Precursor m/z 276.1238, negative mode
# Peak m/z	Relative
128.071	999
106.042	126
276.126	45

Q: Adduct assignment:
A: [M-H]-
Q: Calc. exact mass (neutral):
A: 277.1314
Q: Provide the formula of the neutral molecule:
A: C15H19NO4
Q: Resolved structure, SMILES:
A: C1N(C(=O)Cc2ccc(OC)cc2)CCC1(C)C(=O)O
Q: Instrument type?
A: Bruker timsTOF Pro 2
Q: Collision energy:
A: 20/40/60 eV combined
Q: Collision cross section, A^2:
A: 179.1
